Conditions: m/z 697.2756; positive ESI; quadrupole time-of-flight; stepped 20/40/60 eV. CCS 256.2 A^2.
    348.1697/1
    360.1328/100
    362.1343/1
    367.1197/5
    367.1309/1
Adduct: [2M+Na]+
Formula: C19H19N3O3
Fragments: 360.1328 C19H19N3NaO3+
